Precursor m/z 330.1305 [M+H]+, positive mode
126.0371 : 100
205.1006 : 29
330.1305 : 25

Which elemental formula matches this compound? C14H23N3O2S2. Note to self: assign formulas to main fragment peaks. 205.1006 C8H17N2O2S+, 126.0371 C6H8NS+. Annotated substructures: tertiary amine, sulfonamide, piperidine, thiazole. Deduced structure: Cc1nc(C)c(CN2CCCC(NS(=O)(=O)C3CC3)C2)s1. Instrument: Orbitrap ID-X. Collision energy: NCE 15.
